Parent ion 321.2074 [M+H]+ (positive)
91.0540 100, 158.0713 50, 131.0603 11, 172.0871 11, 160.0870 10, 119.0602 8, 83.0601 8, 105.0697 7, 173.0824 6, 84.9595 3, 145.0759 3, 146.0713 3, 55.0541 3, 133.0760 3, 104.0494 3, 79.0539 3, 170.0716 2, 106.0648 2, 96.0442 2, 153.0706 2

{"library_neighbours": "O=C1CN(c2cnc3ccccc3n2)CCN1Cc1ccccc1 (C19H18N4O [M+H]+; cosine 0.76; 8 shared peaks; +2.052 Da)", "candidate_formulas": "C20H24N4 (+0.1 ppm), C12H25F5N4 (+0.6 ppm), C16H29FO5 (+0.7 ppm); 9 CHNOPSFCl formulas within 5 ppm", "formula": "C20H24N4", "precursor_ion": "C20H25N4+", "fragments": "173.0824 C9H9N4+; 172.0871 C10H10N3+; 160.0870 C9H10N3+; 158.0713 C9H8N3+; 105.0697 C8H9+; 91.0540 C7H7+; 83.0601 C4H7N2+", "diagnostic_ions": "91.0540 = benzyl/tropylium", "smiles": "Cc1nccn1-c1ncccc1CNC(c1ccccc1)C(C)C", "instrument": "Orbitrap ID-X", "collision_energy": "60% (normalized)"}
